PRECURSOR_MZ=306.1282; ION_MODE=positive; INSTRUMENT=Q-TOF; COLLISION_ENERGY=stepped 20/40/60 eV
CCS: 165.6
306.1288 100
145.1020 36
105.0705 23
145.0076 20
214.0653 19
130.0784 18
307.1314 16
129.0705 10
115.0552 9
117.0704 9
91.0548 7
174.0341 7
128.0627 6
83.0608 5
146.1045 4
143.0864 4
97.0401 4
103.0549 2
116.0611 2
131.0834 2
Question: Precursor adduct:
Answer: [M+H]+
Question: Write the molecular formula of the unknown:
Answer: C15H19N3O2S
Question: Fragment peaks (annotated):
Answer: 214.0653 C8H12N3O2S+; 145.1020 C11H13+; 145.0076 C4H5N2O2S+; 130.0784 C10H10+; 129.0705 C10H9+; 117.0704 C9H9+; 115.0552 C9H7+; 105.0705 C8H9+
Question: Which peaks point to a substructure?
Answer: 91.0548 = benzyl/tropylium
Question: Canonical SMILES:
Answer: Cc1cccc(C2CCCN2S(=O)(=O)c2ccnn2C)c1
